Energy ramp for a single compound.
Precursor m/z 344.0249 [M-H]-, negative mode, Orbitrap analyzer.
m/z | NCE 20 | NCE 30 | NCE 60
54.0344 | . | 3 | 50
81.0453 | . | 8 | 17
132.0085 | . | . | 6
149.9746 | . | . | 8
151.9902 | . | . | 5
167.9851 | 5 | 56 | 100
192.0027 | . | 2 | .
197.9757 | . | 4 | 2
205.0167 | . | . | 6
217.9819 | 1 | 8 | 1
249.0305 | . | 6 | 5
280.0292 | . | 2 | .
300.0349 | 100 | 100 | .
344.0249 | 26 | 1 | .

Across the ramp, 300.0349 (C12H9ClF2N3O2-) is the base peak at the low end and 167.9851 (C7H3ClNO2-) at the high end.
Interpreted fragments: 300.0349 C12H9ClF2N3O2-, 167.9851 C7H3ClNO2-, 81.0453 C4H5N2-. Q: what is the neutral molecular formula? C13H10ClF2N3O4. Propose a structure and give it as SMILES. Cn1ncc(C(=O)O)c1C(=O)Nc1ccc(OC(F)F)c(Cl)c1.
